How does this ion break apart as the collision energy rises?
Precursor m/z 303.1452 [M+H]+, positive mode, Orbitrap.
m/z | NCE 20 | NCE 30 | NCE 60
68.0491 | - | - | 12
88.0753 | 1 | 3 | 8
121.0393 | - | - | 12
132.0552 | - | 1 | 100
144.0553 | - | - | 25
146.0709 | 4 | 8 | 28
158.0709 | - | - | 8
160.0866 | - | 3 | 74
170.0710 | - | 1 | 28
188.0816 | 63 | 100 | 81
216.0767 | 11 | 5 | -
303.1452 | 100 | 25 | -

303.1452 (C15H19N4O3+) dominates at low energy and 132.0552 (C7H6N3+) at high energy.
fragments: 216.0767 C11H10N3O2+; 188.0816 C10H10N3O+; 170.0710 C10H8N3+; 160.0866 C9H10N3+; 146.0709 C8H8N3+; 144.0553 C8H6N3+; 132.0552 C7H6N3+; 121.0393 C6H5N2O+
formula: C15H18N4O3
smiles: C(#N)c1ccnc(N2CCOC(C(=O)N3CCOCC3)C2)c1
